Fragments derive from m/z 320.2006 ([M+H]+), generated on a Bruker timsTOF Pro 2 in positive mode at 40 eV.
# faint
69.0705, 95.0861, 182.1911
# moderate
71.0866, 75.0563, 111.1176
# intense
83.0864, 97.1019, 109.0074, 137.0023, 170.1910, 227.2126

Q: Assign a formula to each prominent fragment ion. 227.2126 C13H27N2O+, 170.1910 C11H24N+, 97.1019 C7H13+, 83.0864 C6H11+, 75.0563 C2H7N2O+. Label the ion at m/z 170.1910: C11H24N+. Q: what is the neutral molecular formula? C14H29N3O3S. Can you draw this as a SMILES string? CCC(C)(C)C1CCC(NC(=O)CNS(=O)(=O)NC)CC1.
